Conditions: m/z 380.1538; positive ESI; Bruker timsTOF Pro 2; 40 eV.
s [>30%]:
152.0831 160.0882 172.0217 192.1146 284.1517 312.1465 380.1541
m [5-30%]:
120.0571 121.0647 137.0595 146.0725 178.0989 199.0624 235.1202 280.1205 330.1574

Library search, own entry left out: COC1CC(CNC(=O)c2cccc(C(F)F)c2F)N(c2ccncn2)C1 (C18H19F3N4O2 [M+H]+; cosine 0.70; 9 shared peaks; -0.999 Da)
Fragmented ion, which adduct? [M+H]+
Enter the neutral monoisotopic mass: 379.1456
Formulas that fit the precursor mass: C12H25N7O3S2 (+1.3 ppm), C9H21ClF3N9O2 (+1.7 ppm), C17H19F2N5O3 (+2.4 ppm), C15H16F3N9 (-4.1 ppm); 92 CHNOPSFCl formulas within 10 ppm
Which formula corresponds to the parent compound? C17H19F2N5O3
Please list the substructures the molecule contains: amide, methoxy, pyridine, pyrrolidine, pyrimidine
What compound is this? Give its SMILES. c1(C(=O)NCC2CC(OC)CN2c2ccncn2)ccnc(OC(F)F)c1
